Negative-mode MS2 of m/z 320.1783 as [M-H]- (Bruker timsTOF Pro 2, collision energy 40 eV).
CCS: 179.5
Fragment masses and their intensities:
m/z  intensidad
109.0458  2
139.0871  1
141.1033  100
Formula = C17H24FN3O2
Rdbe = 7
Smiles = Cc1ccc(C(C)NC(=O)N2CCCC(CC(N)=O)C2)cc1F
